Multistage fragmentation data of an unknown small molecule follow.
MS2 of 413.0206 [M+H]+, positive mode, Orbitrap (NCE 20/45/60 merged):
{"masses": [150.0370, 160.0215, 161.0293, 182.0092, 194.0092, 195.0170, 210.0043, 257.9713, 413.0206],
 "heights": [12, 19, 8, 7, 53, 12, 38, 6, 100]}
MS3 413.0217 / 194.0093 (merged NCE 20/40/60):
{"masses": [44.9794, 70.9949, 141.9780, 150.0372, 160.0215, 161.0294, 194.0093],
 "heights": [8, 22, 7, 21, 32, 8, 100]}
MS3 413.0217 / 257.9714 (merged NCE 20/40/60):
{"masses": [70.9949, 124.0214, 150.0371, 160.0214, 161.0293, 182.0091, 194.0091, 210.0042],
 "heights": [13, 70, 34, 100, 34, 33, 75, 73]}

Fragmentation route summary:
C17H18ClN2O2S3+, minus C8H10ClNO2S gives C9H8NS2+
C17H18ClN2O2S3+, minus C8H10ClN gives C9H8NO2S3+
{"formula": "C17H17ClN2O2S3", "smiles": "Clc1ccc(CCNS(=O)(=O)c2cc(-c3nc(C)cs3)sc2C)cc1"}
